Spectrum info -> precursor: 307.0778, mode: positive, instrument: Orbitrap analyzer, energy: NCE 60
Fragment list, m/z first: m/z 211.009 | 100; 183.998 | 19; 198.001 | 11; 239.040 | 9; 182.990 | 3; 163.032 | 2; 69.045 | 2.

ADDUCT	[M+H]+
NEUTRAL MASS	306.0706
PRECURSOR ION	C14H16ClN4S+
FRAGMENTS	239.040 C11H12ClN2S+, 211.009 C9H8ClN2S+, 198.001 C8H7ClN2S+, 183.998 C8H7ClNS+
FORMULA	C14H15ClN4S
RDBE	9
GROUPS	aniline nitrogen, benzene ring, imidazole, thiazole, aryl chloride
SMILES	Cc1cc(Cl)cc2sc(NCCCn3ccnc3)nc12
